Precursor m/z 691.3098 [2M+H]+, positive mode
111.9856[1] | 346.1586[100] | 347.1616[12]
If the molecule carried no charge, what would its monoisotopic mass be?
345.1511
Which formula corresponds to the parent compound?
C18H23N3O2S
Tentative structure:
Cc1ccc(C)c(OC2CCN(C(=O)c3csc(CN)n3)CC2)c1
Instrument:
Bruker timsTOF Pro 2
Which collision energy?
20 eV
CCS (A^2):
271.2
